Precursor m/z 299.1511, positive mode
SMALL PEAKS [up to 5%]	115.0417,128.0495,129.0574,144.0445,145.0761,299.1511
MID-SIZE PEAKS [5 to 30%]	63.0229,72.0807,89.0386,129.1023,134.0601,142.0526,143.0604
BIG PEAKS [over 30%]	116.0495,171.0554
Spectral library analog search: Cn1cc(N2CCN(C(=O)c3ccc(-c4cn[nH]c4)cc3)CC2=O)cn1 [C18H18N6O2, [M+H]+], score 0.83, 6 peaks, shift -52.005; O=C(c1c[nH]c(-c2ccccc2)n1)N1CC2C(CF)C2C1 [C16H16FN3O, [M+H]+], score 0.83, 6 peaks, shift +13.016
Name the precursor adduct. [M+H]+
Neutral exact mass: 298.1430
Formulas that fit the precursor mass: C13H19FN4O3 (-1.0 ppm), C16H18N4O2 (+2.8 ppm), C10H20F2N4O4 (-4.8 ppm); 14 CHNOPSFCl formulas within 5 ppm
Write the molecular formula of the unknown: C16H18N4O2
What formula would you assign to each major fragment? 171.0554 C10H7N2O+; 143.0604 C9H7N2+; 142.0526 C9H6N2+; 129.1023 C6H13N2O+; 72.0807 C4H10N+
Determine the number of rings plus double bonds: 10
State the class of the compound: Organic acids and derivatives > Carboxylic acids and derivatives > Amino acids, peptides, and analogues
Assigned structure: O=C(NCC(=O)N1CCCC1)Nc1ccc2cnccc2c1
Instrument: Orbitrap ID-X, MSn scans merged into one pseudo-MS2
Energy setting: merged NCE 15/20/40/60
